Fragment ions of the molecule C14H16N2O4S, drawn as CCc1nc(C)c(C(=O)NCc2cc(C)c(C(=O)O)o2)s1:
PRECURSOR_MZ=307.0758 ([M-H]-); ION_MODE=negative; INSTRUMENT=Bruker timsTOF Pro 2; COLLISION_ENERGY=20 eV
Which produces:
169.0434, 100 (C7H9N2OS-)
263.0864, 41 (C13H15N2O2S-)
126.0378, 11 (C6H8NS-)
307.0766, 5 (C14H15N2O4S-)
